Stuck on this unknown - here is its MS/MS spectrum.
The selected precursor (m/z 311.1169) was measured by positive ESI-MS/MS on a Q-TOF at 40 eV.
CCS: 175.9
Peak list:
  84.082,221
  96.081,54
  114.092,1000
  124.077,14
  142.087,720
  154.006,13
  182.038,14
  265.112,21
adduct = [M+H]+
neutral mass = 310.1084
precursor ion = C15H20ClN2O3+
fragments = 142.087 C7H12NO2+, 114.092 C6H12NO+, 96.081 C6H10N+, 84.082 C5H10N+
formula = C15H19ClN2O3
rdbe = 7
groups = carboxylic acid; amide; tertiary amine; benzene ring; pyrrolidine; aryl chloride
smiles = CC1(C(=O)O)CCCN1CCC(=O)Nc1ccc(Cl)cc1
